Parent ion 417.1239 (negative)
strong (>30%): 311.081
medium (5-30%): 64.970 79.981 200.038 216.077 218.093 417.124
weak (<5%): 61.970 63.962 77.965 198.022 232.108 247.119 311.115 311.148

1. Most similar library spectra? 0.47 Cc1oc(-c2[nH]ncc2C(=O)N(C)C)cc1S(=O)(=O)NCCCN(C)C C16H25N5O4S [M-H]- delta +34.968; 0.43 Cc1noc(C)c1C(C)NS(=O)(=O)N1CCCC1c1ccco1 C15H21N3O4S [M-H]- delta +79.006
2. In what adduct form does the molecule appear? [M-H]-
3. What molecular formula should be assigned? C19H22N4O5S
4. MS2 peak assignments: 311.081 C12H15N4O4S-; 216.077 C11H10N3O2-; 79.981 H2NO2S-
5. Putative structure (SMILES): COc1ccccc1CNS(=O)(=O)c1cc(-c2[nH]ncc2C(=O)N(C)C)oc1C
6. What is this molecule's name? 5-(4-{[(2-METHOXYPHENYL)METHYL]SULFAMOYL}-5-METHYLFURAN-2-YL)-N,N-DIMETHYL-1H-PYRAZOLE-4-CARBOXAMIDE
7. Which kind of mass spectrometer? Orbitrap ID-X
8. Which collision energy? NCE 30%
